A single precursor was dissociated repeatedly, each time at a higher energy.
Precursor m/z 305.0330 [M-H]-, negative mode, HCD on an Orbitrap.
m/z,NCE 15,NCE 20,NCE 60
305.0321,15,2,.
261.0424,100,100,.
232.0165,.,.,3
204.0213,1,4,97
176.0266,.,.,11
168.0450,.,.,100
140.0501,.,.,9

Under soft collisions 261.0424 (C13H10ClN2O2-) leads; under hard collisions 168.0450 (C11H6NO-) leads.
Q: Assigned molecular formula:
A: C14H11ClN2O4
Q: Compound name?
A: Vadadustat
Q: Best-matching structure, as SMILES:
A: O=C(O)CNC(=O)c1ncc(-c2cccc(Cl)c2)cc1O
